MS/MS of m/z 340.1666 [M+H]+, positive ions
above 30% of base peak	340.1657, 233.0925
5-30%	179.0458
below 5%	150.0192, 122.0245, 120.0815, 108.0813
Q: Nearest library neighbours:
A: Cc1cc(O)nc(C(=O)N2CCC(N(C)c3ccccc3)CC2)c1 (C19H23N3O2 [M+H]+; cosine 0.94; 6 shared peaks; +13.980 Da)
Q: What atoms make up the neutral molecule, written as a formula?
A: C19H21N3O3
Q: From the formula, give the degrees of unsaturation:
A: 11
Q: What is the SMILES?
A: CN(c1ccccc1)C1CCN(C(=O)c2ccnc(C(=O)O)c2)CC1
Q: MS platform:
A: Bruker timsTOF Pro 2
Q: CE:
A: 20 eV
Q: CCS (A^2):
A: 178.7
